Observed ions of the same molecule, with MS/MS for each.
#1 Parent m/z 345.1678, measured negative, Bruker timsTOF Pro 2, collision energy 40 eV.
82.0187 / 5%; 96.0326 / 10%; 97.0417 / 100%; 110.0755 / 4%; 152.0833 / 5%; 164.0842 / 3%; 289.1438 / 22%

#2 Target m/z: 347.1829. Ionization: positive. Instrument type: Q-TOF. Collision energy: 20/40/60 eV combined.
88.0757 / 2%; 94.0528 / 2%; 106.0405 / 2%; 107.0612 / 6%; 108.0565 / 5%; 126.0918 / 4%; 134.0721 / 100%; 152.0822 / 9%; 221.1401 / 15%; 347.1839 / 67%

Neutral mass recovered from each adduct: 346.1751 from 345.1678 as [M-H]-, 346.1756 from 347.1829 as [M+H]+.
Elemental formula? C16H22N6O3. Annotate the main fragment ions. from the [M+H]+ precursor, 221.1401 C11H17N4O+, 152.0822 C7H10N3O+, 134.0721 C7H8N3+, 108.0565 C5H6N3+, 107.0612 C6H7N2+. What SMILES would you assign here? c1ccc(NCC2CN(C(C)C(=O)Nc3cc(C)on3)CCO2)nn1.
